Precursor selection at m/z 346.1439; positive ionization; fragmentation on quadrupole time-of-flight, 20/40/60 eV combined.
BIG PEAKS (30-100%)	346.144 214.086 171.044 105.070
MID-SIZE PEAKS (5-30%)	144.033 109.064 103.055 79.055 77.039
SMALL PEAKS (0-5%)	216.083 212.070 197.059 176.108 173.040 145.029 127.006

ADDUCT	[M+H]+
CANDIDATE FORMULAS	C20H21F2NS (+1.0 ppm), C13H29FNO2PS2 (+1.4 ppm), C9H18F3N7O4 (-1.8 ppm), C17H20ClN5O (+2.9 ppm), C10H23N3O10 (-5.0 ppm); 64 CHNOPSFCl formulas within 10 ppm
FORMULA	C17H20ClN5O
FRAGMENTS	214.086 C8H13ClN5+, 197.059 C8H10ClN4+, 171.044 C6H8ClN4+, 145.029 C4H6ClN4+, 105.070 C8H9+, 103.055 C8H7+, 79.055 C6H7+, 77.039 C6H5+
DIAGNOSTIC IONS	77.039 = phenyl
GROUPS	amide; benzene ring; piperazine; pyrimidine; aryl chloride
SMILES	Cc1ccccc1CC(=O)N1CCN(c2ncnc(N)c2Cl)CC1
NAME	1-[4-(6-amino-5-chloropyrimidin-4-yl)piperazin-1-yl]-2-(2-methylphenyl)ethan-1-one
